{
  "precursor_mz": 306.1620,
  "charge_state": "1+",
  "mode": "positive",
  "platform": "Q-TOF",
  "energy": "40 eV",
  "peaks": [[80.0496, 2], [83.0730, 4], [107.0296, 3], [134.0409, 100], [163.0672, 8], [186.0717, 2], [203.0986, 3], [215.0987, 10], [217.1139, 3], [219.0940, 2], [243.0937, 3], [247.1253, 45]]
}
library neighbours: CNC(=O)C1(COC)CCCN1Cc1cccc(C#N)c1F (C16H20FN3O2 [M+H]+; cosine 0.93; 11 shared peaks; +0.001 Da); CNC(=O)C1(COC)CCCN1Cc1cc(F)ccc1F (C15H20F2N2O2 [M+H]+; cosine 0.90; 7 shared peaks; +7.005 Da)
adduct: [M+H]+
neutral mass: 305.1540
candidate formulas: C8H22ClF2N7O (+1.6 ppm), C16H20FN3O2 (+2.5 ppm), C14H25FNO3P (-2.9 ppm), C16H23N3OS (-4.8 ppm), C11H18F3N7 (-9.4 ppm); 20 CHNOPSFCl formulas within 10 ppm
formula: C16H20FN3O2
smiles: CNC(=O)C1(COC)CCCN1Cc1ccc(C#N)c(F)c1
name: 1-[(4-cyano-3-fluorophenyl)methyl]-2-(methoxymethyl)-N-methylpyrrolidine-2-carboxamide
